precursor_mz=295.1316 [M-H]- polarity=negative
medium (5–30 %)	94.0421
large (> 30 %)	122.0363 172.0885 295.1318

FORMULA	C15H16N6O
PRECURSOR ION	C15H15N6O-
FRAGMENTS	172.0885 C10H10N3-, 122.0363 C5H4N3O-, 94.0421 C4H4N3-
SMILES	Cc1ccccc1-n1nccc1NC(=O)CCc1nnc[nH]1
INSTRUMENT	Bruker timsTOF Pro 2
COLLISION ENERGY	20 eV
CCS	168.6
